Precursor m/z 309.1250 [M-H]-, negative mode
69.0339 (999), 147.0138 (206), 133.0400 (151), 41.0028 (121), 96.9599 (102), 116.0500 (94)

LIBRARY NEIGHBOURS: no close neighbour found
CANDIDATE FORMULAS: C11H18N8OS (-0.5 ppm), C18H18N2O3 (+1.7 ppm), C15H19FN2O4 (-2.0 ppm), C6H18F4N8S (+3.7 ppm), C17H23ClO3 (-4.2 ppm); 20 CHNOPSFCl formulas within 5 ppm
FORMULA: C18H18N2O3
PRECURSOR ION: C18H17N2O3-
FRAGMENTS: 133.0400 C7H5N2O-, 116.0500 C8H6N-, 69.0339 C4H5O-, 41.0028 C2HO-
SMILES: Cc1noc(C)c1CC(=O)NCc1ccc(-c2ccoc2)cc1
INSTRUMENT: Orbitrap ID-X
COLLISION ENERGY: NCE 60
